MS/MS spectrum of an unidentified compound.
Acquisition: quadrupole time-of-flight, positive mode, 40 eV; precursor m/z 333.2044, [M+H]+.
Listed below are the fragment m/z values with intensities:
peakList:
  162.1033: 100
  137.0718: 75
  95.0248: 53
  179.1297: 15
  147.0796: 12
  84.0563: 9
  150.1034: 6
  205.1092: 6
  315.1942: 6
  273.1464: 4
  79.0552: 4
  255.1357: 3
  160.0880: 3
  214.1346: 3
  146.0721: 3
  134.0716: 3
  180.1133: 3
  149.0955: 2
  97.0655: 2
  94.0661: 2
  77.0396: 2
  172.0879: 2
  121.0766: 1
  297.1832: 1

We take [M+H]+, so the intact neutral weighs 333.2044 - 1.0073 = 332.1971 Da.
There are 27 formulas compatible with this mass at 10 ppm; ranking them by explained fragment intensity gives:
C16H24N6O2 +3.2 ppm, 99%
C13H25FN6O3 -0.3 ppm, 98%
C17H33O2PS +9.7 ppm, 85%
C14H29N4O3P -1.8 ppm, 65%
C11H25ClN10 +5.7 ppm, 58%
Chosen: C16H24N6O2. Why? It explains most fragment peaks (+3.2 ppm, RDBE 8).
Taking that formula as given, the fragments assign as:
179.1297 C9H15N4+, loss of C7H10N2O2
162.1033 C9H12N3+, loss of C7H13N3O2
137.0718 C7H9N2O+, loss of C9H16N4O
95.0248 C4H3N2O+, loss of C12H22N4O
84.0563 C3H6N3+, loss of C13H19N3O2
Which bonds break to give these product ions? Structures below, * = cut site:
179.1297 *NCC1CC(c2nncn2C)CC1*
162.1033 *CC1CC(c2nncn2C)CC1*
137.0718 *C(=O)c1ccnn1CCC
95.0248 *C(=O)c1ccnn1*
Confirmed: CCCn1nccc1C(=O)NCC1CC(c2nncn2C)CC1O (C16H24N6O2).
